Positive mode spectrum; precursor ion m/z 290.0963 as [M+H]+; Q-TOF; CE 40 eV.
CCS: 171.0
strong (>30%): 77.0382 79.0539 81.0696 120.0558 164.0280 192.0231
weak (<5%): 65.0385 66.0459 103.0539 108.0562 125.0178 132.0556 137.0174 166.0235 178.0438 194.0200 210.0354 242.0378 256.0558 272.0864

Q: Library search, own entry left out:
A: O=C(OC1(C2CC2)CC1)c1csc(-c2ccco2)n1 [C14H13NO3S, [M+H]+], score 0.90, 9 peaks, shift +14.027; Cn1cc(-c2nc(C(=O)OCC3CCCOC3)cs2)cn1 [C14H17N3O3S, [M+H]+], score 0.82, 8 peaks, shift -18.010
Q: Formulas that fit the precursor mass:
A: C14H15N3O2S (+1.8 ppm), C11H13F6NO (-3.8 ppm), C9H15F4N3OS (+6.3 ppm); 40 CHNOPSFCl formulas within 10 ppm
Q: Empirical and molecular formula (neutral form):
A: C14H15N3O2S
Q: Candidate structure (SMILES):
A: Cn1cc(-c2nc(C(=O)OC3(C4CC4)CC3)cs2)cn1
